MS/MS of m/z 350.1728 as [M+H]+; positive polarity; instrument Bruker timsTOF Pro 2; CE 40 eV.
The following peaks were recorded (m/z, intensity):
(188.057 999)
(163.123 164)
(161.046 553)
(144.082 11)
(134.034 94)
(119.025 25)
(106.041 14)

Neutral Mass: 349.1651
Precursor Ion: C18H20N7O+
Fragments: 188.057 C8H6N5O+; 163.123 C10H15N2+; 134.034 C6H4N3O+
Formula: C18H19N7O
Rdbe: 13
Groups: urea, pyridine, piperidine
Smiles: O=C(Nc1ccc(-n2nccn2)nc1)N1CCC(c2cccnc2)CC1
